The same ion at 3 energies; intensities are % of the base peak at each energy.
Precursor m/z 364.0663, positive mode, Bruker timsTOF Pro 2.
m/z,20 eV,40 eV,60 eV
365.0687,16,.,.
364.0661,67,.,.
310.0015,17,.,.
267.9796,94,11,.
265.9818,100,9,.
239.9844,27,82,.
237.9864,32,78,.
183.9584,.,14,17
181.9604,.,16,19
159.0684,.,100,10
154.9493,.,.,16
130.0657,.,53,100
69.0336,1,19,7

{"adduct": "[M+H]+", "formula": "C16H18BrN3O2", "smiles": "CC(C)(C)c1noc(C2CCN(c3ccccc3Br)C2=O)n1"}
